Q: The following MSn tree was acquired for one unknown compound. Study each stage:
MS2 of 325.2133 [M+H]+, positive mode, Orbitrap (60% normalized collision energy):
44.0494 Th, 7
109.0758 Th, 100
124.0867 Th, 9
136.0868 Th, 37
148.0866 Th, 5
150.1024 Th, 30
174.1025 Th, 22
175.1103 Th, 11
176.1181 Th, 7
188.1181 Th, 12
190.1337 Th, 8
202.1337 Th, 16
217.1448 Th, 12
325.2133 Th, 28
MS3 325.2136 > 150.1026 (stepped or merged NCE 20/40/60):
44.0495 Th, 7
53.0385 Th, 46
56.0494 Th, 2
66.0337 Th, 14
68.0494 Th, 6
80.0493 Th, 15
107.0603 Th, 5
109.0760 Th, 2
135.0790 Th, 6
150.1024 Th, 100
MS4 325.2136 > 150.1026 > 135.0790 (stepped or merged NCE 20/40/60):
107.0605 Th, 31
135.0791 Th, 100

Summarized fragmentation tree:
C18H25N6+ -(C10H13N3)-> C8H12N3+ -(CH3)-> C7H9N3+
{"formula": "C18H24N6", "smiles": "CCc1cc(N2CC3CN(c4ncnc(C)c4C)CC3C2)ncn1"}
